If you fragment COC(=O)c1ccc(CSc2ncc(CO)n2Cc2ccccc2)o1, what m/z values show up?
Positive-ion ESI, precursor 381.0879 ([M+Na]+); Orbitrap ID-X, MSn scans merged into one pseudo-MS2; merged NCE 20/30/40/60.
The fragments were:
# MAJOR [over 30%]
242.048; 381.088
# MODERATE [5 to 30%]
96.055; 107.060; 134.071; 135.079; 194.029; 208.045; 211.084; 303.093; 351.077
# MINOR [up to 5%]
54.034; 80.049; 81.045; 108.056; 193.021
